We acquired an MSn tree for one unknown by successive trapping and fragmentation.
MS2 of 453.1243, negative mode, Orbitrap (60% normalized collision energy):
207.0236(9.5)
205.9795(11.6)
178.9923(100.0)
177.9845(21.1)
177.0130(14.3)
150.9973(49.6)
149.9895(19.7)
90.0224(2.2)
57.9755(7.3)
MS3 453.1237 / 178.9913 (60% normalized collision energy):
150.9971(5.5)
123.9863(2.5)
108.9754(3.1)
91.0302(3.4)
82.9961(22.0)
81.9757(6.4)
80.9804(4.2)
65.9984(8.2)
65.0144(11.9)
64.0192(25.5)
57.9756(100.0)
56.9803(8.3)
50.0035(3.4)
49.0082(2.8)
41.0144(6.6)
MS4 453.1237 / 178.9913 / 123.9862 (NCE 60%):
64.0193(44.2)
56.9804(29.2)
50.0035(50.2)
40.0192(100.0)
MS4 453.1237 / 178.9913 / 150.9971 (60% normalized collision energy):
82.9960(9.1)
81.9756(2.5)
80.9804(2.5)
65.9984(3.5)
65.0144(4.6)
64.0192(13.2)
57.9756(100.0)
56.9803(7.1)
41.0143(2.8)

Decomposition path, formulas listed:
C22H21N4O5S-, minus C15H18N2O3 gives C7H3N2O2S-, minus C2HNO gives C5H2NOS-
C22H21N4O5S-, minus C15H18N2O3 gives C7H3N2O2S-, minus CO gives C6H3N2OS-
Anyone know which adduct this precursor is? [M-H]-. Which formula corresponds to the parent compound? C22H22N4O5S. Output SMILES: Cn1ccc(C(=O)N2CCCCC2C(=O)Nc2nc3cc4c(cc3s2)OCCO4)cc1=O.
